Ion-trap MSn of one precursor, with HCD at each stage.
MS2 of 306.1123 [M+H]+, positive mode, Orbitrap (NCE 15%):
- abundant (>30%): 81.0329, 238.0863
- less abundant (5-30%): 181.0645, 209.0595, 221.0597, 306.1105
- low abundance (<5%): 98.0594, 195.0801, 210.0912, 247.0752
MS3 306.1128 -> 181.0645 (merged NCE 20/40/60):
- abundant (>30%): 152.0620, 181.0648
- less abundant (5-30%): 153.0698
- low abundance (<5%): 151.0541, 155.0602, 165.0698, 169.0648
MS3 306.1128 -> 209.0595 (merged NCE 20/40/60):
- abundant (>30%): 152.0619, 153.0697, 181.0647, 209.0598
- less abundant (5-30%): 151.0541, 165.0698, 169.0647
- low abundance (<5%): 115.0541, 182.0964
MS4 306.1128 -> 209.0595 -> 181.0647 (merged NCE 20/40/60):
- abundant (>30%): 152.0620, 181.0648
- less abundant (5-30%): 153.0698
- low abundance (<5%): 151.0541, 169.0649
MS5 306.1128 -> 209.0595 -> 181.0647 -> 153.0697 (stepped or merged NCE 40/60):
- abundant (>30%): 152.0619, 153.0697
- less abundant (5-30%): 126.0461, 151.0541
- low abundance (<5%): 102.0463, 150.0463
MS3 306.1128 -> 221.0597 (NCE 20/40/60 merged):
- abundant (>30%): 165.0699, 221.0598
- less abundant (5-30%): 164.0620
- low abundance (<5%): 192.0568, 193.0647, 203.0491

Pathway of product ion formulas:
C19H16NO3+ -(C6H7NO2)-> C13H9O+
C19H16NO3+ -(C5H7NO)-> C14H9O2+ -(CO)-> C13H9O+ -(CO)-> C12H9+
C19H16NO3+ -(C4H7NO)-> C15H9O2+
Best-fit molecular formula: C19H15NO3. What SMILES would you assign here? O=C(Cc1coc2ccc3ccccc3c12)NCc1ccco1.
